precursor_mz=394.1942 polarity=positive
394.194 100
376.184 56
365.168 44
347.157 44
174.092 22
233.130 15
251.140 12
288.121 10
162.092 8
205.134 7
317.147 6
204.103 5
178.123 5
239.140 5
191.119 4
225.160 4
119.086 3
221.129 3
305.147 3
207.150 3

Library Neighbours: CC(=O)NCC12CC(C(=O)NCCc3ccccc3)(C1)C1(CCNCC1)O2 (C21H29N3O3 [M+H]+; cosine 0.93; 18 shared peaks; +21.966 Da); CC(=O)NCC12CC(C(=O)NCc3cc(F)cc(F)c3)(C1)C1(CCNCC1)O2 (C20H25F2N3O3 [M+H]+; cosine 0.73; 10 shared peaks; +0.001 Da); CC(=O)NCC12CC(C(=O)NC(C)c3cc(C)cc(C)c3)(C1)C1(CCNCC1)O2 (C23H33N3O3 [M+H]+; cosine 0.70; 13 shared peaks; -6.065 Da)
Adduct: [M+H]+
Candidate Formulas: C20H25F2N3O3 (+1.3 ppm), C12H29F2N5O5S (+3.0 ppm), C13H28FN9S2 (-6.1 ppm), C12H27N9O4S (-9.5 ppm); 80 CHNOPSFCl formulas within 10 ppm
Formula: C20H25F2N3O3
Fragments: 376.184 C20H24F2N3O2+, 365.168 C19H23F2N2O3+, 347.157 C19H21F2N2O2+
Neutral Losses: H2O (water) to 376.184
Smiles: CC(=O)NCC12CC(C(=O)NCc3cccc(F)c3F)(C1)C1(CCNCC1)O2
Instrument: Bruker timsTOF Pro 2
Collision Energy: 20 eV
Ccs: 193.9
